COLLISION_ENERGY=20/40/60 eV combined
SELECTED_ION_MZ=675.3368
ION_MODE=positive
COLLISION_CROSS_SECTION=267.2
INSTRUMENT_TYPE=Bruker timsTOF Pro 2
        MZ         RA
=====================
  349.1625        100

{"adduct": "[2M+Na]+", "formula": "C18H22N4O2", "name": "4-[3-(1H-1,2,4-triazol-5-yl)benzoyl]-1-oxa-4-azaspiro[5.5]undecane", "smiles": "n1cnc(-c2cccc(C(=O)N3CCOC4(CCCCC4)C3)c2)[nH]1"}
